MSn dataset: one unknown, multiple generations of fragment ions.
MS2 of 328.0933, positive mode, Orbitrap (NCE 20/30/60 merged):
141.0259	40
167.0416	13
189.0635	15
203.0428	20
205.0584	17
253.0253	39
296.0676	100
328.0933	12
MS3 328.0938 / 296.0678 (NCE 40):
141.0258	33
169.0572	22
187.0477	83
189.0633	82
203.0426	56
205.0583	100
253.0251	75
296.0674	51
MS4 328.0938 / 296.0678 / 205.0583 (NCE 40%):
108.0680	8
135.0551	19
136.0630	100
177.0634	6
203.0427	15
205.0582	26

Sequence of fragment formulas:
C11H17F3N3O3S+, minus CH4O gives C10H13F3N3O2S+, minus C2H5NOS gives C8H8F3N2O+
{"adduct": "[M+H]+", "formula": "C11H16F3N3O3S", "smiles": "CCNS(=O)(=O)c1ccc(C(F)(F)F)nc1NCCOC"}
